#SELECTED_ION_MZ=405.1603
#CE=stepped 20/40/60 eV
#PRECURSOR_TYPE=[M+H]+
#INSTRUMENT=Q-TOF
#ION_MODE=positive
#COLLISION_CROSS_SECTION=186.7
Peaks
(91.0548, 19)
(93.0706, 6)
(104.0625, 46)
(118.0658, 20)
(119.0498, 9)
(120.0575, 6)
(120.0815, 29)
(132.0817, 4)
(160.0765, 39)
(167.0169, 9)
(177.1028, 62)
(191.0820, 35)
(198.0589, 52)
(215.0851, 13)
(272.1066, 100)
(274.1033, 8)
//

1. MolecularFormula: C19H24N4O4S
2. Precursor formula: C19H25N4O4S+
3. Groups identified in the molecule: amide; sulfonamide; urea; benzene ring
4. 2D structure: CNS(=O)(=O)Cc1ccc(CNC(=O)CNC(=O)NCc2ccccc2)cc1
